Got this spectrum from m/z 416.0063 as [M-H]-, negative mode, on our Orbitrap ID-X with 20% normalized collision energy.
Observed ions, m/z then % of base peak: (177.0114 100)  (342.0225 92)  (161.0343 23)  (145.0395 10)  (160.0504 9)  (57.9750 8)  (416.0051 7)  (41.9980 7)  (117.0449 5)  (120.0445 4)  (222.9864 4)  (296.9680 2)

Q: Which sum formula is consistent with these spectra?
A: C18H16BrN3O2S
Q: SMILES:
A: Cc1cc(Br)cc(C)c1NC(=O)Cn1nc(-c2ccccc2)oc1=S
